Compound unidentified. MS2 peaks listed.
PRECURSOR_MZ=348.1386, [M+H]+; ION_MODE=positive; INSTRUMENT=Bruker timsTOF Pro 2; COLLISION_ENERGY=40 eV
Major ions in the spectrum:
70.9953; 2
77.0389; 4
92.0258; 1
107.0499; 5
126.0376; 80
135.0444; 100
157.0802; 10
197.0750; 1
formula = C17H21N3O3S
smiles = CCc1nc(CN(C)C(=O)CNC(=O)c2ccc(OC)cc2)cs1
name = N-[(2-ethyl-1,3-thiazol-4-yl)methyl]-2-[(4-methoxyphenyl)formamido]-N-methylacetamide
